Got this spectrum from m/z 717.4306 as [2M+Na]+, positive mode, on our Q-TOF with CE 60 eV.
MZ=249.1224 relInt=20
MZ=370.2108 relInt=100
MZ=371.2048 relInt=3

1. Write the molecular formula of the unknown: C19H29N3O3
2. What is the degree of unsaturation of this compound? 7
3. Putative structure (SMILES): c1cccc(CN(C)C(=O)NCCC(=O)N2CC(C)OC(C)(C)C2)c1
